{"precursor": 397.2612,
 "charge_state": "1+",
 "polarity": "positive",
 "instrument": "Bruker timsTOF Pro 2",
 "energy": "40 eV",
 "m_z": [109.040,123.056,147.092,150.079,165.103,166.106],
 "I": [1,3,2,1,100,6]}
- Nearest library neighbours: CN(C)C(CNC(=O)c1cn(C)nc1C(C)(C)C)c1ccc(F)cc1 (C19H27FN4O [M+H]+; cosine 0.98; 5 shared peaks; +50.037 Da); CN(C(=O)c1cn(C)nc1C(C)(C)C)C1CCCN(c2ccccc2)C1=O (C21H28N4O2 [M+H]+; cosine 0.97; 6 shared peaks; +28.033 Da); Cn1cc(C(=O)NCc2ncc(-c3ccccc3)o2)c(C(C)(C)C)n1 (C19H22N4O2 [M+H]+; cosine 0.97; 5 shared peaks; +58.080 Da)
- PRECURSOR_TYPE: [M+H]+
- Formula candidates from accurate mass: C23H32N4O2 (+3.5 ppm), C20H36N4O2S (-5.0 ppm), C18H33ClN8 (+5.7 ppm), C15H31F3N8O (-8.5 ppm); 43 CHNOPSFCl formulas within 10 ppm
- Which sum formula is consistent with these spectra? C23H32N4O2
- Deduced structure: Cc1cccc(N(CC(=O)N2CCCCC2)C(=O)c2cn(C)nc2C(C)(C)C)c1
- What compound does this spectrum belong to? 3-tert-butyl-1-methyl-N-(3-methylphenyl)-N-[2-oxo-2-(piperidin-1-yl)ethyl]-1H-pyrazole-4-carboxamide
